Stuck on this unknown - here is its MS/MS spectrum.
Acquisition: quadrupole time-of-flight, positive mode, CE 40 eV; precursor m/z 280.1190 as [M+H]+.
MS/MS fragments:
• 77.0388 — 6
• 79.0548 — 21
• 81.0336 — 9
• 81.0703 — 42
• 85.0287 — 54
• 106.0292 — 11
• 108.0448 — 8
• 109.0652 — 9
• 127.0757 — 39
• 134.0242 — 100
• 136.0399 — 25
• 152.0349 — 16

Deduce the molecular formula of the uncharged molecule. C14H17NO5. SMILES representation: O=C(CCC1CCCO1)Nc1ccc(O)c(C(=O)O)c1.
